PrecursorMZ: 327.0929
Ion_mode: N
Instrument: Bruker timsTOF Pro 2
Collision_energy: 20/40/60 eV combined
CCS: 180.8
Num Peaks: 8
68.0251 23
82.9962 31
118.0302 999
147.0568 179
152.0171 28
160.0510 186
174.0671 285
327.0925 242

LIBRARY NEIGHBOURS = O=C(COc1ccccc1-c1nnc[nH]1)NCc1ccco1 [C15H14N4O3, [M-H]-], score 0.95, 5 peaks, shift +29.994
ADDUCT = [M-H]-
CANDIDATE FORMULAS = C16H16N4O2S (+2.4 ppm), C12H19ClF6O (-8.2 ppm), C9H17FN4O8 (-8.7 ppm); 74 CHNOPSFCl formulas within 10 ppm
FORMULA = C16H16N4O2S
SMILES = CC(NC(=O)COc1ccccc1-c1nnc[nH]1)c1cccs1
